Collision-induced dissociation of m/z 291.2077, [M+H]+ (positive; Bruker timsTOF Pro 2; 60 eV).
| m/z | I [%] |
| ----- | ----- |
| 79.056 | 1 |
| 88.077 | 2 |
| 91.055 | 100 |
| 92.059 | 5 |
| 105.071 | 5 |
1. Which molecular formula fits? C17H26N2O2
2. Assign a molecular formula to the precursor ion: C17H27N2O2+
3. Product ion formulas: 105.071 C8H9+, 91.055 C7H7+
4. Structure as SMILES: CC(C)C(c1ccccc1)N(C)CC(=O)N1CCOCC1
